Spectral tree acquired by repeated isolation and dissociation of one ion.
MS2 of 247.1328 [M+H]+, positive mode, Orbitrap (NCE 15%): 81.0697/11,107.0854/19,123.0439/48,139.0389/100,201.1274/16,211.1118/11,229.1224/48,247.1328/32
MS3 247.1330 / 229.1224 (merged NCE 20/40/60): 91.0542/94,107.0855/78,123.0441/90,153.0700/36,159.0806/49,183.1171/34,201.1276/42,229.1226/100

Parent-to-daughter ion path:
C15H19O3+, minus H2O gives C15H17O2+
Formula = C15H18O3
Name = Zederone
Smiles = C1(C)=CCCC2(C)OC2C(=O)c2c(C)coc2C1
Reported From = Curcuma zedoaria, Curcuma aromatica, Curcuma picta and 8 more
